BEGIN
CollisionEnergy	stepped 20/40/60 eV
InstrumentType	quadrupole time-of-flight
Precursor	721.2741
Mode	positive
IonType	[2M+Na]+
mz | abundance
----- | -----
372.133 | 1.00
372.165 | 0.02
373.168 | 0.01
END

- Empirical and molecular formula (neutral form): C20H19N3O3
